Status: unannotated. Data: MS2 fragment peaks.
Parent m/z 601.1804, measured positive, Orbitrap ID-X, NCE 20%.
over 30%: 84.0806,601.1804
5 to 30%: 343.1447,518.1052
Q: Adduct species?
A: [M+H]+
Q: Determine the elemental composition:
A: C31H29ClN6O3S
Q: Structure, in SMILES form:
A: O=S(=O)(Nc1cccc2c(Oc3ncccc3-c3ccnc(NC4CCCNC4)n3)c(C)ccc12)c1ccccc1Cl
Q: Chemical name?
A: Kira8
